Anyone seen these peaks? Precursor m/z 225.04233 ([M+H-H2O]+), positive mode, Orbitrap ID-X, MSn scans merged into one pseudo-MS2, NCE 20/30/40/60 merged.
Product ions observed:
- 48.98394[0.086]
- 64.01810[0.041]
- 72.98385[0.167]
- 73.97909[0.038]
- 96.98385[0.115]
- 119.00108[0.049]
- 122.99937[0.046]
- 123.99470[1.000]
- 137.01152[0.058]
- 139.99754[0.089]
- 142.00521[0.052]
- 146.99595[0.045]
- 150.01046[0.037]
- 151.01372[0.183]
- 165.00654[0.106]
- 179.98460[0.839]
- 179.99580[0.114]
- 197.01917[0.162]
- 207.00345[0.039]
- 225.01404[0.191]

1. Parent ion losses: C2H7N (dimethylamine or ethylamine) to 179.98460
2. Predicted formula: C10H11ClN2O3
3. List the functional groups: carboxylic acid, urea, benzene ring, aryl chloride
4. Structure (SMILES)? CN(C)C(=O)Nc1ccc(Cl)c(C(=O)O)c1
